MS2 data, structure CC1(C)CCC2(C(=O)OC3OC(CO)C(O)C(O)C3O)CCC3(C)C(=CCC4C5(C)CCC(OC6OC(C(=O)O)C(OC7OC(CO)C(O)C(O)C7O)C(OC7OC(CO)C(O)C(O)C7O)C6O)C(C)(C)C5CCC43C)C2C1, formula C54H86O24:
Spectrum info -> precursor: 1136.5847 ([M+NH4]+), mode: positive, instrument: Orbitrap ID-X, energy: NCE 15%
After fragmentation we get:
30-100%: [439.3573,339.0921,321.0817,163.0597 [C6H11O5+]]
5-30%: [501.1453 [C18H29O16+],357.1032,325.1135,303.0717,159.0285 [C6H7O5+],145.0491 [C6H9O4+],141.0184 [C6H5O4+]]
